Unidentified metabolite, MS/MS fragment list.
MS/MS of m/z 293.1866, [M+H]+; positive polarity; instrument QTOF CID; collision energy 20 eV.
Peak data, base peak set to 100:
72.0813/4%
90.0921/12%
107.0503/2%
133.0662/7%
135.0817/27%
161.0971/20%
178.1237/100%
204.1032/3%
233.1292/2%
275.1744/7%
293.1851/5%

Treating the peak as [M+H]+ leaves a neutral of 293.1866 - 1.0073 = 292.1793 Da.
For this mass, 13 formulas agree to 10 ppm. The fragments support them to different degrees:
C16H24N2O3 +2.2 ppm, 100%
C10H25N6O2P +5.7 ppm, 80%
C14H21FN6 -6.3 ppm, 68%
C9H21FN8O2 +7.4 ppm, 84%
Of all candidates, C16H24N2O3 explains the product ions best (+2.2 ppm, RDBE 6).
Subformula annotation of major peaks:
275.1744 C16H23N2O2+, loss of water (H2O)
178.1237 C11H16NO+, loss of C5H9NO2
161.0971 C11H13O+, loss of C5H12N2O2
135.0817 C9H11O+, loss of C7H14N2O2
133.0662 C9H9O+, loss of C7H16N2O2
90.0921 C4H12NO+, loss of C12H13NO2
72.0813 C4H10N+, loss of C12H15NO3
Pieces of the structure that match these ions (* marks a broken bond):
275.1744 *C(CC)CNC(=O)NC1CC1c1ccc(OCC)cc1
178.1237 *NC1CC1c1ccc(OCC)cc1
161.0971 *C1CC1c1ccc(OCC)cc1
135.0817 *C(*)c1ccc(OCC)cc1
Candidate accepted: c1(OCC)ccc(C2CC2NC(=O)NCC(O)CC)cc1, C16H24N2O3.
